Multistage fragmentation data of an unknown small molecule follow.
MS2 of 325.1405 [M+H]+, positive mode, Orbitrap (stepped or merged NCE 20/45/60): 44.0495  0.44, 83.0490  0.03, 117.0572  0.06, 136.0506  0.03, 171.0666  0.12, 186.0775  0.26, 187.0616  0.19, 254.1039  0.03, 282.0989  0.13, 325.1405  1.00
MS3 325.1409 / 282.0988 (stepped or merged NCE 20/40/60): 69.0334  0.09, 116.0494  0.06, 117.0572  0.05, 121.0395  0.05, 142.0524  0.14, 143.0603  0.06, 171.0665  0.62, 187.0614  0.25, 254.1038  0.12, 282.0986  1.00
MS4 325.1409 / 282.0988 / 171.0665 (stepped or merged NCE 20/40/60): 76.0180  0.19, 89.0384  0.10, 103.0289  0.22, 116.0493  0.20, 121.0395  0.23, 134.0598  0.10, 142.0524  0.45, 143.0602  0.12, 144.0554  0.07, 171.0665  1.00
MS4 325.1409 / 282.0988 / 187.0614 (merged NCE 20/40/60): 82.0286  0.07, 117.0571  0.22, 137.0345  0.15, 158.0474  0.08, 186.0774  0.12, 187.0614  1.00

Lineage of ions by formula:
C16H17N6O2+, minus C2H5N gives C14H12N5O2+
Q: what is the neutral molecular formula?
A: C16H16N6O2
Q: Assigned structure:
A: c1cnn(-c2cc(-c3noc(C45CNCC4COC5)n3)ccn2)c1
